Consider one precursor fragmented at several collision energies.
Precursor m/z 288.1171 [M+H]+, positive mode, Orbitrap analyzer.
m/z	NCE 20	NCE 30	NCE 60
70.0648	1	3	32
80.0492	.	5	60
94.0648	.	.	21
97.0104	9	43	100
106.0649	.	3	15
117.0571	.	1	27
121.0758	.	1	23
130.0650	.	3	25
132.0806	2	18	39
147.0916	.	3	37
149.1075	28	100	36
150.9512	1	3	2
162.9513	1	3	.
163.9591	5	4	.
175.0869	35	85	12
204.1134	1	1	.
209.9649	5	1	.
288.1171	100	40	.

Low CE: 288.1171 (C15H18N3OS+) most intense. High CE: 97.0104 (C5H5S+) most intense.
Question: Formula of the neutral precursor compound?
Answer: C15H17N3OS
Question: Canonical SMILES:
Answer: O=C(NCc1ccsc1)N1CCCC1c1cccnc1
